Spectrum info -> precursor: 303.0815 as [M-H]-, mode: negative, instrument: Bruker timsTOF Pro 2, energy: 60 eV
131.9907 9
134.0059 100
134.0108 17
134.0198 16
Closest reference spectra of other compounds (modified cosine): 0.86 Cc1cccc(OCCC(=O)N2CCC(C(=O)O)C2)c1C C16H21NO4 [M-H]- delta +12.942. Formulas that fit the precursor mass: C15H13F5O (+0.4 ppm), C15H16N2O3S (+2.0 ppm), C15H19ClF2S (+7.8 ppm); 60 CHNOPSFCl formulas within 10 ppm. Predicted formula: C15H16N2O3S. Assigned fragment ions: 134.0059 C7H4NS-, 131.9907 C7H2NS-. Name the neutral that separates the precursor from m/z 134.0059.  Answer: C8H11NO3. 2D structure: O=C(O)CC1CCN(C(=O)c2ccc3ncsc3c2)CC1. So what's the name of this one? 2-[1-(1,3-benzothiazole-6-carbonyl)piperidin-4-yl]acetic acid.
